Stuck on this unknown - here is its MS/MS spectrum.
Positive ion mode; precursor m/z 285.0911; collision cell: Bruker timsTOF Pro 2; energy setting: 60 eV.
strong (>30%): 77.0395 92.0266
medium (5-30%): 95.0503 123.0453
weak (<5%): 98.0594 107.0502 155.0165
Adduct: [M+H]+
Formula: C12H16N2O4S
Name: 1-(4-methoxybenzenesulfonyl)-1,4-diazepan-5-one
Smiles: COc1ccc(S(=O)(=O)N2CCNC(=O)CC2)cc1
